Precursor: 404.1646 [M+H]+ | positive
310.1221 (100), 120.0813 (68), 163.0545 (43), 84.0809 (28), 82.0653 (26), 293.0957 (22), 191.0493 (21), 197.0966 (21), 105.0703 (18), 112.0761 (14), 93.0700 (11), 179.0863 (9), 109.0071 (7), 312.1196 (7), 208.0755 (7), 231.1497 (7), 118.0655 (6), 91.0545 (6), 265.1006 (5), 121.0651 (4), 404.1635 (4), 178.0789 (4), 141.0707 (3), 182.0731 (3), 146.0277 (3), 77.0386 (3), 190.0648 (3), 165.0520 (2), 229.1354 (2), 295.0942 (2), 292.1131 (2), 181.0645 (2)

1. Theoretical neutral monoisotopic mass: 403.1566
2. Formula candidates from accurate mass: C15H28F3N3O2S2 (-0.4 ppm), C20H25N3O4S (+1.9 ppm), C16H29F3NO3PS (+3.8 ppm), C10H20F3N9O5 (+8.4 ppm); 120 CHNOPSFCl formulas within 10 ppm
3. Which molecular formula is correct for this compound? C20H25N3O4S
4. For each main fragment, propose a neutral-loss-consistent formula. 310.1221 C14H20N3O3S+; 163.0545 C13H7+; 120.0813 C8H10N+
5. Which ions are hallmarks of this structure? 84.0809 = tetrahydropyridinium (piperidine type)
6. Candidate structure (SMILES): NS(=O)(=O)N1CCC(C(=O)NCc2ccccc2COc2ccccc2)CC1
7. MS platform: Bruker timsTOF Pro 2
8. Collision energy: 20/40/60 eV combined
9. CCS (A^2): 194.1
